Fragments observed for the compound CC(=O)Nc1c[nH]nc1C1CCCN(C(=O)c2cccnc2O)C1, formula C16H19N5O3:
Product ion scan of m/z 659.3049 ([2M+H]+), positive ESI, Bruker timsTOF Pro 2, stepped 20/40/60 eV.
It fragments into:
peak(122.0241, 5)
peak(191.1293, 4)
peak(209.1404, 23)
peak(270.1344, 3)
peak(288.1463, 16)
peak(330.1567, 100)
